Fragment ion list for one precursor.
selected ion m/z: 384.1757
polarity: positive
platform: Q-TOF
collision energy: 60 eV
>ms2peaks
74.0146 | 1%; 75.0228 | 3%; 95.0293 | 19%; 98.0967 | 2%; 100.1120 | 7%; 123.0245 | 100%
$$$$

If [M+H]+ is correct, the neutral compound is 384.1757 - 1.0073 = 383.1684 Da.
How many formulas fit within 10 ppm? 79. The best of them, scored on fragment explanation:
C18H23F6NO +0.1 ppm, 100%
C26H22FNO -0.3 ppm, 100%
C18H26FN3O3S +1.4 ppm, 100%
C21H22F5N +3.1 ppm, 100%
C19H19F2N7 +3.7 ppm, 100%
C18H26FN3O3S and C21H22F5N explain the fragments about equally well. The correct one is C18H26FN3O3S (+1.4 ppm, RDBE 7).
Peak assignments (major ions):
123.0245 C7H4FO+, loss of C11H23N3O2S
100.1120 C6H14N+, loss of C12H13FN2O3S
95.0293 C6H4F+, loss of C12H23N3O3S
Which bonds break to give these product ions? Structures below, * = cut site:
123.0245 *C(=O)c1ccccc1F
100.1120 *N1CCCCC1C
95.0293 *c1ccccc1F
With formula C18H26FN3O3S, the structure that explains the spectrum is CC1CCCCN1S(=O)(=O)NC1CCN(C(=O)c2ccccc2F)CC1.
